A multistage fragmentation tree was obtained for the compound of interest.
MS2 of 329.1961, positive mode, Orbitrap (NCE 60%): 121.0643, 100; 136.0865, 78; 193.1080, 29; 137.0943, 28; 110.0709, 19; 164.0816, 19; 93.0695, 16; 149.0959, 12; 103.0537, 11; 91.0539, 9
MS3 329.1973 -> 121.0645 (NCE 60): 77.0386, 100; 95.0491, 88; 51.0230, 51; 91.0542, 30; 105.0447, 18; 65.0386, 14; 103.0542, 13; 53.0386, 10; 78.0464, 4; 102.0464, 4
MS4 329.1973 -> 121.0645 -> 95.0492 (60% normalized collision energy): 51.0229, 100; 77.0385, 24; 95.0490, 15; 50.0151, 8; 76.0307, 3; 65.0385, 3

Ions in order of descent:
C18H25N4O2+ -(C10H16N4O)-> C8H9O+ -(C2H2)-> C6H7O+
- Adduct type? [M+H]+
- What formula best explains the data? C18H24N4O2
- Which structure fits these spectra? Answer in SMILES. CCOc1ccccc1CCNC(=O)C1CCc2nc(C)nn2C1
